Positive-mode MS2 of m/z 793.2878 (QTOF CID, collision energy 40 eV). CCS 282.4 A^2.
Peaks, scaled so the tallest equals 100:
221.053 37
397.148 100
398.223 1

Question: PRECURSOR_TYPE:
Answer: [2M+H]+
Question: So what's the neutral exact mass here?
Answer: 396.1398
Question: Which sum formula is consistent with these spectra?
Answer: C21H18F2N4O2
Question: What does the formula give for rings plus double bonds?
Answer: 14
